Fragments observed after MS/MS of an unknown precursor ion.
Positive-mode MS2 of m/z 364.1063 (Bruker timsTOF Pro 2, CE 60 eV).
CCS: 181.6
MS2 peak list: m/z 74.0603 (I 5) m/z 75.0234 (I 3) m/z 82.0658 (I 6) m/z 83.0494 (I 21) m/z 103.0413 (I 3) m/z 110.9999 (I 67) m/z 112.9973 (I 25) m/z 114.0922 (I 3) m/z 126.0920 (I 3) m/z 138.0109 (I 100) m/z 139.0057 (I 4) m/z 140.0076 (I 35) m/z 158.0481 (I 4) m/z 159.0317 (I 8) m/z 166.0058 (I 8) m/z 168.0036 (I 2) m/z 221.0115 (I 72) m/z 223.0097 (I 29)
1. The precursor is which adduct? [M+H]+
2. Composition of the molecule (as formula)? C17H18ClN3O4
3. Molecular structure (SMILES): O=C(c1nn(-c2ccc(Cl)cc2)cc1O)N1CCOC2(CCOC2)C1
